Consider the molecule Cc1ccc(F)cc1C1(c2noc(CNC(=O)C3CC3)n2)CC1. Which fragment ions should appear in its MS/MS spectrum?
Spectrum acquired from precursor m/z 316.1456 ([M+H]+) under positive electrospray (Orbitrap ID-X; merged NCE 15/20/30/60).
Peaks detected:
{"peak_mz": [41.0385,69.0333,98.0599,109.0446,126.0549,149.0761,191.0980,316.1460], "rel_int": [12,82,18,11,29,11,100,20], "ann": ["C3H5+","C4H5O+","C5H8NO+","C7H6F+","","C10H10F+","C11H12FN2+","C17H19FN3O2+"]}
